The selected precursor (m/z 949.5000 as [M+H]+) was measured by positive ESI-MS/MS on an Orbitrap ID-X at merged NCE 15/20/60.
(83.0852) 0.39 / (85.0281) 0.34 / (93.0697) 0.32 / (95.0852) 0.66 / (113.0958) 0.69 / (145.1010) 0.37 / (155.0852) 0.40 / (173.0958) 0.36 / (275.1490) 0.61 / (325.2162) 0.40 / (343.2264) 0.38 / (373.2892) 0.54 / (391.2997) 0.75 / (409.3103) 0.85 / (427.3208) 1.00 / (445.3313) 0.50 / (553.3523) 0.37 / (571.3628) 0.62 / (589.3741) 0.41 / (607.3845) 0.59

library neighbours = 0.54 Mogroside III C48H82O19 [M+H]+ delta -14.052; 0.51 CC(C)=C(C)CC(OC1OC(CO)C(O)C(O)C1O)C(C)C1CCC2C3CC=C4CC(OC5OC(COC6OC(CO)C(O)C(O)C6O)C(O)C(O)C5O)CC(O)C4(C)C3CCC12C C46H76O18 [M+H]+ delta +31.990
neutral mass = 948.4930
formula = C46H76O20
fragments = 427.3208 C28H43O3+; 409.3103 C28H41O2+; 113.0958 C7H13O+
smiles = CC(C)=C(C)CC(O)C(C)C1CCC2C3C4OC4C4(O)CC(OC5OC(CO)C(OC6OC(CO)C(OC7OC(CO)C(O)C(O)C7O)C(O)C6O)C(O)C5O)CC(O)C4(C)C3CCC12C
